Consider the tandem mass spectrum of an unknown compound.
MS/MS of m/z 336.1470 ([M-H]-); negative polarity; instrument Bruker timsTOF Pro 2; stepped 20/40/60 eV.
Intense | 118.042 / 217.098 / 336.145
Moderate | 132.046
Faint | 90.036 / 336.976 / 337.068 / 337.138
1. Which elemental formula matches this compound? C18H19N5O2
2. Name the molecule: N-{4-methyl-3-[(propan-2-yl)carbamoyl]phenyl}-[1,2,4]triazolo[4,3-a]pyridine-6-carboxamide
3. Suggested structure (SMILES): Cc1ccc(NC(=O)c2ccc3nncn3c2)cc1C(=O)NC(C)C
